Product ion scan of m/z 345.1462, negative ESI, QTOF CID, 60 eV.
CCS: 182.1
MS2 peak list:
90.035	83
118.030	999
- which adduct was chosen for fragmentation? [M-H]-
- Which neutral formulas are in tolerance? C11H19F5N6O (-1.7 ppm), C18H22N2O5 (+1.7 ppm), C16H24F2N2O2S (+2.4 ppm), C15H29ClF2O2S (-2.9 ppm); 66 CHNOPSFCl formulas within 10 ppm
- Best-fit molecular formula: C18H22N2O5
- Annotated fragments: 118.030 C7H4NO-, 90.035 C6H4N-
- Interpret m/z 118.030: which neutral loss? C11H17NO4
- Give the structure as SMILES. CC(Oc1ccccc1C#N)C(=O)N(CCC(=O)O)CC1CCCO1
